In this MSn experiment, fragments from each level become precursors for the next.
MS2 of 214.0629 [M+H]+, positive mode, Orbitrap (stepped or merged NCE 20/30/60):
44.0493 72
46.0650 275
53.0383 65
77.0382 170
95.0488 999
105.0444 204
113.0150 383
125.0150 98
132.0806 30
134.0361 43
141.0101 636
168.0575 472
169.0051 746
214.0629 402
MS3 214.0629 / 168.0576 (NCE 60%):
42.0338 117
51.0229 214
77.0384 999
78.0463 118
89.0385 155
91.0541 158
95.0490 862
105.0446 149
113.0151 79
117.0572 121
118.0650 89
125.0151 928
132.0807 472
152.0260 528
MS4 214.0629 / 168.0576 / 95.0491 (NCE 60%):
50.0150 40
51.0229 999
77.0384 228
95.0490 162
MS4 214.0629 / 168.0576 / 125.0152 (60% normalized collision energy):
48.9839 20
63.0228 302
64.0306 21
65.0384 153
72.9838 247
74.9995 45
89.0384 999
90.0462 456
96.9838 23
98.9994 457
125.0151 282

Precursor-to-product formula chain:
C10H13ClNO2+, minus CH2O2 gives C9H11ClN+, minus C2H5N gives C7H6Cl+
- Formula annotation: C10H12ClNO2
- Give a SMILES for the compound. CN(C)C(C(=O)O)c1ccccc1Cl
